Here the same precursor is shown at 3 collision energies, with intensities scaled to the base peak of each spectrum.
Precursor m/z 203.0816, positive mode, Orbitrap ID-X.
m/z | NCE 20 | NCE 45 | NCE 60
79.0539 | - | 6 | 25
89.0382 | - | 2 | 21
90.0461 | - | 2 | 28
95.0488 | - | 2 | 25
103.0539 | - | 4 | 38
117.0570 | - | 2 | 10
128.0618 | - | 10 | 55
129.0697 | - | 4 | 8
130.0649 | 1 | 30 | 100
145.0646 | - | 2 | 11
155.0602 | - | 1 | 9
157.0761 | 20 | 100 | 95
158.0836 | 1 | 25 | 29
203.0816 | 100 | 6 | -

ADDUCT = [M+H]+
FRAGMENTS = 158.0836 C10H10N2+, 157.0761 C10H9N2+, 103.0539 C8H7+, 90.0461 C7H6+, 89.0382 C7H5+, 79.0539 C6H7+
FORMULA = C11H10N2O2
SMILES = C(=O)(O)Cc1ccc(-n2cccn2)cc1
